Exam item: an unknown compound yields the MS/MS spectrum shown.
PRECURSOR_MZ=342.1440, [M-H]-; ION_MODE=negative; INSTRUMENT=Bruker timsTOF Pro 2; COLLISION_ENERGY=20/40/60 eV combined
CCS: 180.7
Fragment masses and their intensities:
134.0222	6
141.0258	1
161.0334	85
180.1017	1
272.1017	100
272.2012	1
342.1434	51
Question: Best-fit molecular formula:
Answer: C16H20F3N3O2
Question: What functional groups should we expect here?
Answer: amide; pyridine; piperidine; trifluoromethyl
Question: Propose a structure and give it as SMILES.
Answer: N(C(=O)C1CCCCN1C(=O)CCC)c1cc(C(F)(F)F)ccn1
